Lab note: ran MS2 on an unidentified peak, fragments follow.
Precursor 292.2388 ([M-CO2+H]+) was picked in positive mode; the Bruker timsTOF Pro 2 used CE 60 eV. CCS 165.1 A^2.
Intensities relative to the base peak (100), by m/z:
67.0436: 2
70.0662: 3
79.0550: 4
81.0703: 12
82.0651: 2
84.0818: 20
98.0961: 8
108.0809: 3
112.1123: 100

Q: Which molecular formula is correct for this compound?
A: C18H29N3O3
Q: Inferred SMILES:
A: CN1CCCCC1CN1CCN(C(=O)C2(C(=O)O)CC=CC2)CC1
